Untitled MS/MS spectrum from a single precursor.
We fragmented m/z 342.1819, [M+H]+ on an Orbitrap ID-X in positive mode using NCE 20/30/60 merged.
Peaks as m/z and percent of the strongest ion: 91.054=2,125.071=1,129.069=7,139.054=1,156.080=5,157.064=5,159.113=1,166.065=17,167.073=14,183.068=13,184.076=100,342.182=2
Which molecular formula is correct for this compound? C19H23N3O3. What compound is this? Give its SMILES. COCC(=O)N1CCN(C(=O)c2c[nH]cc2Cc2ccccc2)CC1.
